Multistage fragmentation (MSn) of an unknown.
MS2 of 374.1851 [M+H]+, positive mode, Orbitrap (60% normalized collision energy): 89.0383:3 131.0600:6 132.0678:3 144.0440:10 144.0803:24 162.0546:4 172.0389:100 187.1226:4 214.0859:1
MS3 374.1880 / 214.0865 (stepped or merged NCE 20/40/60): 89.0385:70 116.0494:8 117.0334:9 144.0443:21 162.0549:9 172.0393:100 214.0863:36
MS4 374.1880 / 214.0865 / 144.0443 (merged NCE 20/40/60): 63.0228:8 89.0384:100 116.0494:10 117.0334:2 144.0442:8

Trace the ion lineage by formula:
C23H24N3O2+, minus C10H12N2 gives C13H12NO2+, minus C4H6O gives C9H6NO+
1. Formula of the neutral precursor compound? C23H23N3O2
2. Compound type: Isoquinolines and derivatives / Isoquinolones and derivatives
3. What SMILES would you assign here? CC(C)n1cc(C(=O)NCCc2c[nH]c3ccccc23)c2ccccc2c1=O
